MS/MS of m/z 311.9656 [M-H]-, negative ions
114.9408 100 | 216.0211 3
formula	C13H9Cl2NO2S
groups	amide; ketone; benzene ring; thiophene; aryl chloride
smiles	CC(=O)c1ccc(NC(=O)c2cc(Cl)sc2Cl)cc1
instrument	Orbitrap ID-X
collision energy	NCE 60
